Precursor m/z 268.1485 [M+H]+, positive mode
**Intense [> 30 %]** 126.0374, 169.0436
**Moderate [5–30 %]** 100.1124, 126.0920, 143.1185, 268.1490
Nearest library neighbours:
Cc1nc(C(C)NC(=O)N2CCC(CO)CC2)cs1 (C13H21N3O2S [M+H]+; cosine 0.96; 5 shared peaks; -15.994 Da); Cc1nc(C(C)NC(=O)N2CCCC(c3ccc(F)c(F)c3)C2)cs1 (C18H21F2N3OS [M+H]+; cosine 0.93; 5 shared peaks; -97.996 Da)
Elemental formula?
C13H21N3OS
Fragment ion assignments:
169.0436 C7H9N2OS+; 143.1185 C7H15N2O+; 126.0920 C7H12NO+; 126.0374 C6H8NS+; 100.1124 C6H14N+
Which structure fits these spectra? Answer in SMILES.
Cc1nc(C(C)NC(=O)N2CCCCCC2)cs1
Instrument:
Bruker timsTOF Pro 2
Collision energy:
20 eV
CCS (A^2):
162.2
